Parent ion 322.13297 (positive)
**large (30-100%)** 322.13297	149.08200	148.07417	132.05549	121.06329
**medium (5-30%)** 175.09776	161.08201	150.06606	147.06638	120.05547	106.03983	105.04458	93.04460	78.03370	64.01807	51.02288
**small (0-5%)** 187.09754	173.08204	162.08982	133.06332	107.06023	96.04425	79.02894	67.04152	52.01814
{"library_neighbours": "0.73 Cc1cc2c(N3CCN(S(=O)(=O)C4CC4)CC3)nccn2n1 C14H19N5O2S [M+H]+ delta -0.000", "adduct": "[M+H]+", "candidate_formulas": "C13H21ClFN3O3 (+0.5 ppm), C14H19N5O2S (-0.8 ppm), C12H13F2N9 (-1.6 ppm), C7H22ClFN7O2P (+3.7 ppm); 22 CHNOPSFCl formulas within 5 ppm", "formula": "C14H19N5O2S", "precursor_ion": "C14H20N5O2S+", "smiles": "Cn1ccc2c(N3CCN(S(=O)(=O)C4CC4)CC3)ncnc21", "instrument": "Orbitrap ID-X, MSn scans merged into one pseudo-MS2", "collision_energy": "NCE 20/40/45/60 merged"}
